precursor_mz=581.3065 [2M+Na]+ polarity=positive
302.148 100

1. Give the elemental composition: C14H21N3O3
2. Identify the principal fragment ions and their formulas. 302.148 C14H21N3NaO3+
3. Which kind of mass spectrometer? Bruker timsTOF Pro 2
4. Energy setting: 20 eV
5. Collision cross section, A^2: 230.4
